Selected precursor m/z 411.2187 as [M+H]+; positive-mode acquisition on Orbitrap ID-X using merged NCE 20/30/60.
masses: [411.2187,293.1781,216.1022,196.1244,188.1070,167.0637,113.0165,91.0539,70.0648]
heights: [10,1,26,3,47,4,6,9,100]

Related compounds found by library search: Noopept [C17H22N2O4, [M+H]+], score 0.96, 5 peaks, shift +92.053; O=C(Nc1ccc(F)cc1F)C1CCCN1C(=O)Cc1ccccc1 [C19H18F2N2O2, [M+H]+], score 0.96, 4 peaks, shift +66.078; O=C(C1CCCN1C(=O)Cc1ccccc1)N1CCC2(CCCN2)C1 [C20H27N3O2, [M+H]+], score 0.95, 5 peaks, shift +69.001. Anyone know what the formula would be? C23H27FN4O2. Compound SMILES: O=C(C1CCCN1C(=O)Cc1ccccc1)N1CCCN(c2ncccc2F)CC1.
